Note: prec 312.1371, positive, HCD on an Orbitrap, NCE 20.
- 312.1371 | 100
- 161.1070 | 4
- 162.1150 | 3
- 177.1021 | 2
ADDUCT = [M+H]+
FORMULA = C14H21N3O3S
SMILES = Nc1cc(S(=O)(=O)N2CCOCC2)ccc1N1CCCC1
